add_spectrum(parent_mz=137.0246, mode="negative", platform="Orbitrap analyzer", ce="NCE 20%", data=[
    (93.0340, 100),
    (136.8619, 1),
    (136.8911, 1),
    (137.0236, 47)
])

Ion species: [M-H]-. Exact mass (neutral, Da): 138.0317. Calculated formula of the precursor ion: C7H5O3-. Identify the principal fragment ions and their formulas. 93.0340 C6H5O-. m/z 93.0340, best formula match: C6H5O-. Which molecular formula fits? C7H6O3. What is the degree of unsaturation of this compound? 5. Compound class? Benzene and substituted derivatives / Benzoic acids and derivatives. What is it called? salicylic acid. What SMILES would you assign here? O=C(O)c1ccccc1O.
